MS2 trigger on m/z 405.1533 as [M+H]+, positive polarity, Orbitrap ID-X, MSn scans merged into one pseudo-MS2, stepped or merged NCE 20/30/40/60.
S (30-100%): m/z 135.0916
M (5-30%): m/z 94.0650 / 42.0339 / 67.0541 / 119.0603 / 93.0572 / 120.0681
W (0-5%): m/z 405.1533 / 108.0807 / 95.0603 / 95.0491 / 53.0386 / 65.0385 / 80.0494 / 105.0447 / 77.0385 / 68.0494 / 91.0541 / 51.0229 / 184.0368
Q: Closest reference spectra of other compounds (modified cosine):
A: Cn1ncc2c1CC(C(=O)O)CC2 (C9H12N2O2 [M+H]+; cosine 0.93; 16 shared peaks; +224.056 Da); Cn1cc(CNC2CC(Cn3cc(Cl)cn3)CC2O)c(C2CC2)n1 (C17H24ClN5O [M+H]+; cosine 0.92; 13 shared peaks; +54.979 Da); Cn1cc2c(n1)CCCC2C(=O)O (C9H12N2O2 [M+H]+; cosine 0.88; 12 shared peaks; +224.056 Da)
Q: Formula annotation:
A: C20H19F3N4O2
Q: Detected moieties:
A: amide; benzene ring; pyrazole; trifluoromethyl
Q: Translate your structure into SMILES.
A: Cc1oc(-c2cccc(C(F)(F)F)c2)nc1C(=O)NC1CCCc2nn(C)cc21
